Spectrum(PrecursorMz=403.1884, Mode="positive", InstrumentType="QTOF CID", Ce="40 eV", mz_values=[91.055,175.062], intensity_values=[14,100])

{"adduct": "[M+H]+", "formula": "C22H22N6O2", "groups": "amide, benzene ring, pyridine, pyrazole", "smiles": "Cc1nc2ccc(NC(=O)C3CCOC3c3cnn(Cc4ccccc4)c3)cn2n1", "name": "(2S,3S)-2-(1-benzyl-1H-pyrazol-4-yl)-N-{2-methyl-[1,2,4]triazolo[1,5-a]pyridin-6-yl}oxolane-3-carboxamide"}
